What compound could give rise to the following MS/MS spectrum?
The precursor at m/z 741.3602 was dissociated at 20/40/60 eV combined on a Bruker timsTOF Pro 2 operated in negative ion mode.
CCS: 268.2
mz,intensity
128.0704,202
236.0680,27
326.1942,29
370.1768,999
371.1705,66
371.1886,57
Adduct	[2M-H]-
Formula	C20H25N3O4
Name	3-methyl-1-(3-{3-[4-(propan-2-yl)phenyl]-1,2,4-oxadiazol-5-yl}propanoyl)pyrrolidine-3-carboxylic acid
Smiles	CC(C)c1ccc(-c2noc(CCC(=O)N3CCC(C)(C(=O)O)C3)n2)cc1
